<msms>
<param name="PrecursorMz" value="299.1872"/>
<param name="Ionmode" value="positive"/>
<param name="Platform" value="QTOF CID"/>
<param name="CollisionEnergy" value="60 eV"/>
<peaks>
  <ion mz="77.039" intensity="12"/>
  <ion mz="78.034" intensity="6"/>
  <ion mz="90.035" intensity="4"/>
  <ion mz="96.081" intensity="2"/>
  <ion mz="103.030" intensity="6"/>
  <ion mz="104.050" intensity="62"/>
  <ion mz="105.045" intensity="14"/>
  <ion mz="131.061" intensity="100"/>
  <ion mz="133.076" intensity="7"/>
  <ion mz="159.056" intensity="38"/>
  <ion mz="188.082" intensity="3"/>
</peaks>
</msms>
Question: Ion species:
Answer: [M+H]+
Question: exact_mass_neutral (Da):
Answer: 298.1794
Question: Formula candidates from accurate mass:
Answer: C17H22N4O (+1.9 ppm), C11H24F2N4O3 (-5.8 ppm), C13H28ClFN2O2 (-8.1 ppm); 18 CHNOPSFCl formulas within 10 ppm
Question: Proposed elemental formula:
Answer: C17H22N4O
Question: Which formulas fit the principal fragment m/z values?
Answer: 159.056 C9H7N2O+, 133.076 C8H9N2+, 131.061 C8H7N2+, 105.045 C6H5N2+, 77.039 C6H5+
Question: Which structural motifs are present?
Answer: amide, tertiary amine, pyridine, pyrrolidine, imidazole
Question: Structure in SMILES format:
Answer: Cc1cnc2cc(C(=O)NCC3CCN(C4CC4)C3)ccn12
